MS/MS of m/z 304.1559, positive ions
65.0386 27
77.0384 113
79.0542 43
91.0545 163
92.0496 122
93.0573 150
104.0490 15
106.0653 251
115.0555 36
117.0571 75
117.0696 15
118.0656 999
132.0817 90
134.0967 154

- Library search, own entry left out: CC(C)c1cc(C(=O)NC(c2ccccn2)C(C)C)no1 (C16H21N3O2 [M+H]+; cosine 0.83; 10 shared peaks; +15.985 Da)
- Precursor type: [M+H-H2O]+
- Exact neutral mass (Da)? 321.1590
- Which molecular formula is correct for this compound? C18H19N5O
- PRECURSOR_FORMULA: C18H18N5+
- Identify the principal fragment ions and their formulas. 134.0967 C9H12N+, 118.0656 C8H8N+, 106.0653 C7H8N+, 93.0573 C6H7N+, 91.0545 C7H7+
- Which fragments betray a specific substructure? 77.0384 = phenyl
- List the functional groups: amide, aniline nitrogen, benzene ring, pyridine, pyrazole
- Can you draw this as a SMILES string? CC(CNc1ccccc1)NC(=O)c1cc(-n2cccn2)ccn1
- Compound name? N-[1-(phenylamino)propan-2-yl]-4-(1H-pyrazol-1-yl)pyridine-2-carboxamide
- MS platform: Bruker timsTOF Pro 2
- Which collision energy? 60 eV
- Collision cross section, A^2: 167.1
